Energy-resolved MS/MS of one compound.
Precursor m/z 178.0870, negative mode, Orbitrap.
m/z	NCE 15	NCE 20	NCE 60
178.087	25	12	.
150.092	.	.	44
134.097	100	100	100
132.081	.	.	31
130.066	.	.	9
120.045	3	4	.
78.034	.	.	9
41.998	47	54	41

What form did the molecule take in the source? [M-H]-. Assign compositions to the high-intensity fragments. 150.092 C9H12NO-, 134.097 C9H12N-, 132.081 C9H10N-. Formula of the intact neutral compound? C10H13NO2. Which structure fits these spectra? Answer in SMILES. N#CC1(C(=O)O)CC2CCC1CC2.
